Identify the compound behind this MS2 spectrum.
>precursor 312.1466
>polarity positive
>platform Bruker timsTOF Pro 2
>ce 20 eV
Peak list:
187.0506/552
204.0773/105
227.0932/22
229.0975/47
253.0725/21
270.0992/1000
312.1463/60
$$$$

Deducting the [M+H]+ adduct from the precursor gives 312.1466 - 1.0073 = 311.1393 Da.
The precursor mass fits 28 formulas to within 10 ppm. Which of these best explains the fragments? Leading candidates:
C11H20F3N5S +0.6 ppm, 100%
C16H17N5O2 +3.5 ppm, 100%
C11H18ClN9 +6.3 ppm, 100%
C11H17F4N5O +7.7 ppm, 100%
C11H18ClN9 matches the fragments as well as C16H17N5O2; still, the formula is C16H17N5O2 (+3.5 ppm, RDBE 11).
Annotated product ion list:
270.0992 C13H12N5O2+, loss of propene (C3H6)
229.0975 C13H13N2O2+, loss of C3H5N3
204.0773 C10H10N3O2+, loss of C6H8N2
187.0506 C10H7N2O2+, loss of C6H11N3
Which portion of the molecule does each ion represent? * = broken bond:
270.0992 *c1cc(C(=O)Nc2cc[nH]n2)c2c(C(C)C)noc2n1
229.0975 *C(=O)c1cc(C2CC2)nc2onc(C(C)C)c12
204.0773 *NC(=O)c1cc(*)nc2onc(C(C)C)c12
Spectrum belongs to 6-cyclopropyl-3-(propan-2-yl)-N-(1H-pyrazol-3-yl)-[1,2]oxazolo[5,4-b]pyridine-4-carboxamide (C16H17N5O2); structure given as CC(C)c1noc2nc(C3CC3)cc(C(=O)Nc3cc[nH]n3)c12.
